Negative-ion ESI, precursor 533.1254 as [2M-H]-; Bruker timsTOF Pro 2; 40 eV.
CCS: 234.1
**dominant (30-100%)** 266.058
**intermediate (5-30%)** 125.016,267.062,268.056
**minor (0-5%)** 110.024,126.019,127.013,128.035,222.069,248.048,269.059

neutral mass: 267.0662
fragments: 266.058 C13H13ClNO3-, 248.048 C13H11ClNO2-, 222.069 C12H13ClNO-, 125.016 C7H6Cl-
formula: C13H14ClNO3
rdbe: 7
smiles: O=C(O)C1CC1C(=O)NCCc1ccccc1Cl
name: 2-{[2-(2-chlorophenyl)ethyl]carbamoyl}cyclopropane-1-carboxylic acid
